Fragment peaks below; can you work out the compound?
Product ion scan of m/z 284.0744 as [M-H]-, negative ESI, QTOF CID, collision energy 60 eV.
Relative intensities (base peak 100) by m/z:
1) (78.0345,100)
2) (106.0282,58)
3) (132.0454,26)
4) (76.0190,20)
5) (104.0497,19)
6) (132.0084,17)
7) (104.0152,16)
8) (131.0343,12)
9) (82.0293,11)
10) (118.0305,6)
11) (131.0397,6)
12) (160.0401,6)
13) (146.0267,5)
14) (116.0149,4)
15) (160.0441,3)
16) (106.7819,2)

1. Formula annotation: C13H13F2NO4
2. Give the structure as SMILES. C=CCOC(C)C(=O)Nc1ccc2c(c1)OC(F)(F)O2
